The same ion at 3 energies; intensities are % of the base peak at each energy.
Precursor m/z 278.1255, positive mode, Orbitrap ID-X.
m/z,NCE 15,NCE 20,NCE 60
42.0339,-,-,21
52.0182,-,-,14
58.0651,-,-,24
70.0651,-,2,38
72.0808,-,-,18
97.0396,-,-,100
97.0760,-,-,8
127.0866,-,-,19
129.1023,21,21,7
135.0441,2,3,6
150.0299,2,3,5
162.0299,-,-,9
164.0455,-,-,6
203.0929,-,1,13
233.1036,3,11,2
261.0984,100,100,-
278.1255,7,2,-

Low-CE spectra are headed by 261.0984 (C12H13N4O3+); high-CE spectra are headed by 97.0396 (C4H5N2O+).
Adduct	[M+H]+
Formula	C12H15N5O3
Smiles	CC1CN(C(=O)c2nccnc2C(N)=O)CC(=O)N1C
